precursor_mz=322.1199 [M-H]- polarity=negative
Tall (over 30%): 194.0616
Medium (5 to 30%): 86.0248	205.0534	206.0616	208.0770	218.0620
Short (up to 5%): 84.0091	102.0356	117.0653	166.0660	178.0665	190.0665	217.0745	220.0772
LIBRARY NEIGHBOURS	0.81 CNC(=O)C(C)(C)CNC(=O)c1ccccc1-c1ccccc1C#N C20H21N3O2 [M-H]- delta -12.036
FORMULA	C18H17N3O3
FRAGMENTS	218.0620 C15H8NO-, 208.0770 C14H10NO-, 206.0616 C14H8NO-, 205.0534 C14H7NO-, 194.0616 C13H8NO-, 178.0665 C13H8N-, 86.0248 C3H4NO2-
SMILES	CNC(=O)C(O)CNC(=O)c1ccccc1-c1ccccc1C#N
NAME	3-({2'-cyano-[1,1'-biphenyl]-2-yl}formamido)-2-hydroxy-N-methylpropanamide
INSTRUMENT	Bruker timsTOF Pro 2
COLLISION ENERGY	40 eV
CCS	175.4
